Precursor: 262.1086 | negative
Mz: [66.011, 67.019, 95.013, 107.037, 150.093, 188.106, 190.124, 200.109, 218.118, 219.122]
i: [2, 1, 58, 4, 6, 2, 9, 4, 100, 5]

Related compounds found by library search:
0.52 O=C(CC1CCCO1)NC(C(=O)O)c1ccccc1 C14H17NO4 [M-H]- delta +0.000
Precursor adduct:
[M-H]-
Based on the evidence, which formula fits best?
C14H17NO4
What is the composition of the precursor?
C14H16NO4-
What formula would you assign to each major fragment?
218.118 C13H16NO2-; 190.124 C12H16NO-; 95.013 C5H3O2-
What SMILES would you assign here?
O=C(O)C1CC2CCCCC2N1C(=O)c1ccco1
Which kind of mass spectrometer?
Bruker timsTOF Pro 2
Energy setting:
40 eV
CCS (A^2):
173.2
